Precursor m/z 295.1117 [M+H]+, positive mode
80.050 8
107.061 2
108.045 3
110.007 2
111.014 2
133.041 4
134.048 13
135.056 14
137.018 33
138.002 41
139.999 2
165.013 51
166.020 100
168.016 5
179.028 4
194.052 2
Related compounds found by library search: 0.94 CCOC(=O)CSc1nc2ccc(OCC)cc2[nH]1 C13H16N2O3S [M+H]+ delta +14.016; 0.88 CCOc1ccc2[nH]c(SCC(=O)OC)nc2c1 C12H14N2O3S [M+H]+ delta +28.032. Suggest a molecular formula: C14H18N2O3S. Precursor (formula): C14H19N2O3S+. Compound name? propan-2-yl 2-[(6-ethoxy-1H-1,3-benzodiazol-2-yl)sulfanyl]acetate. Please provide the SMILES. CCOc1ccc2nc(SCC(=O)OC(C)C)[nH]c2c1. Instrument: Bruker timsTOF Pro 2. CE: 60 eV. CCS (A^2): 172.8.
